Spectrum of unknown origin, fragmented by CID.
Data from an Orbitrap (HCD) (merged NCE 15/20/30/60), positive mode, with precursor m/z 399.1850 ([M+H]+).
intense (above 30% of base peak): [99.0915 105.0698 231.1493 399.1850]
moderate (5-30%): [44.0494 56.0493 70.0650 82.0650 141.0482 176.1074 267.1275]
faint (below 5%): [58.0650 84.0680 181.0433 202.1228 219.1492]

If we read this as [M+H]+, the neutral should be 399.1850 - 1.0073 = 398.1777 Da.
Of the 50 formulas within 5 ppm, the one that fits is C21H26N4O2S (+0.2 ppm, RDBE 11).
Product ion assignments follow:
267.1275 C12H19N4OS+, loss of C9H8O
231.1493 C14H19N2O+, loss of C7H8N2OS
176.1074 C11H14NO+, loss of C10H13N3OS
105.0698 C8H9+, loss of C13H18N4O2S
99.0915 C5H11N2+, loss of C16H16N2O2S
70.0650 C4H8N+, loss of C17H19N3O2S
56.0493 C3H6N+, loss of C18H21N3O2S
Which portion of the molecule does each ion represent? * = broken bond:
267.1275 *N1CCN(CC(=O)Nc2nc3c(s2)CCC3)CC1
231.1493 *CN1CCN(C(=O)Cc2ccc(C)cc2)CC1
105.0698 *Cc1ccc(C)cc1
99.0915 *CN1CCN(*)CC1
In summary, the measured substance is Cc1ccc(CC(=O)N2CCN(CC(=O)Nc3nc4c(s3)CCC4)CC2)cc1, of composition C21H26N4O2S.
